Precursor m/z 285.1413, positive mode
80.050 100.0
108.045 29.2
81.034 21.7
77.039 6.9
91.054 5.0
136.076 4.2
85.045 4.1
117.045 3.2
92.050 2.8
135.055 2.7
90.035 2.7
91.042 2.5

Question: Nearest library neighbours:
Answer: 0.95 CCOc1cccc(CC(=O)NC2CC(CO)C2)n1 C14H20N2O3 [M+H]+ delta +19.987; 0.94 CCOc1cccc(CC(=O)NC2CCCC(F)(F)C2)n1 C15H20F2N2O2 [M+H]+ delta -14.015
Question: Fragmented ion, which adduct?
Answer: [M+H]+
Question: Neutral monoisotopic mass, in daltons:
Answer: 284.1336
Question: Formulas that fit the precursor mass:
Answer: C7H18F2N8S (-1.0 ppm), C14H18F2N2O2 (+1.4 ppm), C8H21ClN6O3 (-8.2 ppm), C16H25ClS (-8.9 ppm); 23 CHNOPSFCl formulas within 10 ppm
Question: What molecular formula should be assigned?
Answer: C14H18F2N2O2
Question: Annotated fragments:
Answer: 136.076 C8H10NO+, 117.045 C7H5N2+, 108.045 C6H6NO+, 85.045 C5H6F+, 81.034 C5H5O+, 80.050 C5H6N+, 77.039 C6H5+
Question: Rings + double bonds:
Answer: 6
Question: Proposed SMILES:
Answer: CCOc1cccc(CC(=O)NC2CCCC2(F)F)n1
Question: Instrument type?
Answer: Bruker timsTOF Pro 2
Question: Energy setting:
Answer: 60 eV
Question: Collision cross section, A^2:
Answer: 166.8
